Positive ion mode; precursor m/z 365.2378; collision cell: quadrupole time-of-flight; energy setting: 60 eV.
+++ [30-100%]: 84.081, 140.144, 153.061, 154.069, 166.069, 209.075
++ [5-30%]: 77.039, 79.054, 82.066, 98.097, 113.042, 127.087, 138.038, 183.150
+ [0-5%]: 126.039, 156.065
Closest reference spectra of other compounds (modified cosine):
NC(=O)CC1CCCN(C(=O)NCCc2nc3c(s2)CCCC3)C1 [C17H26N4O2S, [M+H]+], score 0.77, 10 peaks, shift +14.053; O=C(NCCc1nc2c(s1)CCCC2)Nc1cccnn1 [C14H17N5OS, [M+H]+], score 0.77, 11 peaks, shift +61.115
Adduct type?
[M+H]+
Which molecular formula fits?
C19H32N4OS
If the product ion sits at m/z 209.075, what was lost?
C9H20N2
Notable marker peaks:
84.081 = tetrahydropyridinium (piperidine type)
Proposed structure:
CC(C)CN1CCC(NC(=O)NCCc2nc3c(s2)CCCC3)CC1
